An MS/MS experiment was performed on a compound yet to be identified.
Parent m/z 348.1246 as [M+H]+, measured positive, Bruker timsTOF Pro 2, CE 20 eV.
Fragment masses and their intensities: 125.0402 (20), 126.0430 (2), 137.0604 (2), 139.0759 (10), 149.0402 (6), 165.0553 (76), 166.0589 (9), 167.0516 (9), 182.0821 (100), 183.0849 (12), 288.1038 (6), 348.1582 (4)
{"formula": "C18H18FNO5", "name": "3-[(3,5-dimethoxyphenyl)formamido]-3-(4-fluorophenyl)propanoic acid", "smiles": "COc1cc(OC)cc(C(=O)NC(CC(=O)O)c2ccc(F)cc2)c1"}
